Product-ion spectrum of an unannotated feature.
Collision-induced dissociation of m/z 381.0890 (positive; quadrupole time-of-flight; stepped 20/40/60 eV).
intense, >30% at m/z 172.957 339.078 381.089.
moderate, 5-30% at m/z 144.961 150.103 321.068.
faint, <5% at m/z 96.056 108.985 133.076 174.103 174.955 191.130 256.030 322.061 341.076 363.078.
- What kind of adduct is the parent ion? [M+H]+
- what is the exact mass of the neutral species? 380.0807
- The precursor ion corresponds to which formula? C17H19Cl2N4O2+
- Write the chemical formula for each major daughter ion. 363.078 C17H17Cl2N4O+; 339.078 C15H17Cl2N4O+; 321.068 C15H15Cl2N4+; 172.957 C7H3Cl2O+; 150.103 C8H12N3+; 144.961 C6H3Cl2+; 108.985 C6H2Cl+; 96.056 C4H6N3+
- Suggest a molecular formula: C17H18Cl2N4O2
- In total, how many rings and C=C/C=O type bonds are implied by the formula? 10
- Which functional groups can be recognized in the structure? amide, benzene ring, piperidine, pyrazole, aryl chloride
- Identity: N-{3-[1-(2,5-dichlorobenzoyl)piperidin-3-yl]-1H-pyrazol-4-yl}acetamide
- Best-matching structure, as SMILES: CC(=O)Nc1c[nH]nc1C1CCCN(C(=O)c2cc(Cl)ccc2Cl)C1
